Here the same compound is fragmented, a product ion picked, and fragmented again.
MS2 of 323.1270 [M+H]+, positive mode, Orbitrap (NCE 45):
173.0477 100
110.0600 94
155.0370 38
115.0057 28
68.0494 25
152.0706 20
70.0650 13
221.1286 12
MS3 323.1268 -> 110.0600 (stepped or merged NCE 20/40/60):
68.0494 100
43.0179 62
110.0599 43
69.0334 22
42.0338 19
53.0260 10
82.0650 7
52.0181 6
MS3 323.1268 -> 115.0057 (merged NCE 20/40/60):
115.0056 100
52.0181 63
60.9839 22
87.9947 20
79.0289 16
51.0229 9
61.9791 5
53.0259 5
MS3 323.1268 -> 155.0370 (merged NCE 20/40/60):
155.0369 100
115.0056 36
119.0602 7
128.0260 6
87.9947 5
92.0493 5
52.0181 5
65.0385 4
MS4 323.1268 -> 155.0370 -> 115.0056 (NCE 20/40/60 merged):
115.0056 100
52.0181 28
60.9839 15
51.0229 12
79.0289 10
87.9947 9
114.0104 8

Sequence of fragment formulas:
C15H20ClN4O2+ -(C9H12ClN3O)-> C6H8NO+
C15H20ClN4O2+ -(C11H16N2O2)-> C4H4ClN2+
C15H20ClN4O2+ -(C8H12N2O2)-> C7H8ClN2+ -(C3H4)-> C4H4ClN2+
1. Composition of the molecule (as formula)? C15H19ClN4O2
2. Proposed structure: Cc1noc(C)c1CCC(=O)N1CC(Cn2cc(Cl)cn2)C1
3. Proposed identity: 1-{3-[(4-chloro-1H-pyrazol-1-yl)methyl]azetidin-1-yl}-3-(3,5-dimethyl-1,2-oxazol-4-yl)propan-1-one
